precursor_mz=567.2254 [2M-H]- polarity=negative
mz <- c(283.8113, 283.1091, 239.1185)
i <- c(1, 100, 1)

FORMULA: C16H16N2O3
SMILES: c1cc(CNC(=O)c2ccc(C)nc2C)cc(C(=O)O)c1
INSTRUMENT: Bruker timsTOF Pro 2
COLLISION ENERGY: 20 eV
CCS: 237.8
